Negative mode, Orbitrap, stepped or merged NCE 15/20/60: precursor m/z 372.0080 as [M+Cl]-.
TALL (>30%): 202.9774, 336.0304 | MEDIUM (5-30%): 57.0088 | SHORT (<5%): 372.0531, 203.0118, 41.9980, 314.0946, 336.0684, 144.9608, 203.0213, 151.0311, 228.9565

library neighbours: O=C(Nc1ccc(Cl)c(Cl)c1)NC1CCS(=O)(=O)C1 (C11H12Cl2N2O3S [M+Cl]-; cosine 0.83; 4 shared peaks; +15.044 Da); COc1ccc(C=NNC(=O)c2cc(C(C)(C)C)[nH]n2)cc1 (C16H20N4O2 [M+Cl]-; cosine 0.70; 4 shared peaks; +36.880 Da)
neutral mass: 337.0385
formula: C15H13Cl2N3O2
precursor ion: C15H13Cl3N3O2-
neutral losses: ClH (hydrogen chloride) to 336.0304
smiles: Cc1cccc(NC(=O)NNC(=O)c2ccc(Cl)c(Cl)c2)c1
